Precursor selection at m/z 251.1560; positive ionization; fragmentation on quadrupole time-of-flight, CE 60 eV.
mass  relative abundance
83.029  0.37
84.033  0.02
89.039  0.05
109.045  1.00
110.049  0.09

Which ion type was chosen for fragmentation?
[M+H]+
Proposed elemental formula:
C14H19FN2O
Propose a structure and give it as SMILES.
NC(=O)C1(NCc2ccc(F)cc2)CCCCC1
